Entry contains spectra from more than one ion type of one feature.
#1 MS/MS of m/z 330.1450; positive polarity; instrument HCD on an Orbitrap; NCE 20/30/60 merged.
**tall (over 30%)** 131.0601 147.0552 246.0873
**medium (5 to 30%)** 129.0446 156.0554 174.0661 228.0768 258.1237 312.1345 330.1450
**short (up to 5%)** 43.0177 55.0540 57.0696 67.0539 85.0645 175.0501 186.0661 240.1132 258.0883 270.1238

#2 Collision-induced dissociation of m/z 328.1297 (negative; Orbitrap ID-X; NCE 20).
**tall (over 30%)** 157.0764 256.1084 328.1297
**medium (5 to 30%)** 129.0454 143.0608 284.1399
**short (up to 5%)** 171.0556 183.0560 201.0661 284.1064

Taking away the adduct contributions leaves 329.1377 from 330.1450 as [M+H]+, 329.1370 from 328.1297 as [M-H]-.
Q: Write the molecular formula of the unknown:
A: C17H19N3O4
Q: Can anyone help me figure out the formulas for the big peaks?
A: from the [M-H]- precursor, 284.1399 C16H18N3O2-; 256.1084 C14H14N3O2-; 129.0454 C8H5N2-
Q: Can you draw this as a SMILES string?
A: O=C(O)CCN(C(=O)c1nccc2cccnc12)C1CCOCC1
